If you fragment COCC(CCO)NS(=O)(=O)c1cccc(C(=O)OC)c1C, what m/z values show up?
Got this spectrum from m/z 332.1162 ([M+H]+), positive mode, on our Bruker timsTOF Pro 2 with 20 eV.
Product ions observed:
{pk 71.050 361 C4H7O+; pk 85.065 314 C5H9O+; pk 149.060 552 C9H9O2+; pk 213.022 473 C9H9O4S+; pk 268.064 1000 C12H14NO4S+; pk 270.076 349; pk 282.079 630 C13H16NO4S+; pk 300.091 897 C13H18NO5S+}
Ion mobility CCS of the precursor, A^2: 169.2
